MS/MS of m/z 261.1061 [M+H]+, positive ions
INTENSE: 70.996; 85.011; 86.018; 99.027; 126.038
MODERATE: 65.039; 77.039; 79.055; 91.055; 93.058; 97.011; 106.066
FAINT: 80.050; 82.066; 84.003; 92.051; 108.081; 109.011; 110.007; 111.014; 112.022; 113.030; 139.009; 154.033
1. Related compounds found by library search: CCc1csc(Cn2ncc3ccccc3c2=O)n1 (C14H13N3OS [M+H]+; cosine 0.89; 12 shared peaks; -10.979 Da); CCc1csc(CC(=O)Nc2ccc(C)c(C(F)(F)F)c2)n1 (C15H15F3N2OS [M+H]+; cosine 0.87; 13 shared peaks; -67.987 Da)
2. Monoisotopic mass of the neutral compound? 260.0983
3. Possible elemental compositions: C9H19F2O4P (-0.3 ppm), C8H15F3N2O4 (+1.7 ppm), C14H16N2OS (+1.9 ppm), C12H21O2PS (-4.5 ppm); 24 CHNOPSFCl formulas within 10 ppm
4. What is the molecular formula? C14H16N2OS
5. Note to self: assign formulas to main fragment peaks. 126.038 C6H8NS+, 106.066 C7H8N+, 93.058 C6H7N+, 91.055 C7H7+, 77.039 C6H5+
6. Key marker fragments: 77.039 = phenyl
7. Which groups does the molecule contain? amide, benzene ring, thiazole
8. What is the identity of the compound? 2-(4-ethyl-1,3-thiazol-2-yl)-N-(4-methylphenyl)acetamide
9. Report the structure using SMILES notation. CCc1csc(CC(=O)Nc2ccc(C)cc2)n1
10. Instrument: Bruker timsTOF Pro 2
11. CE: 60 eV
12. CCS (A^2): 163.8
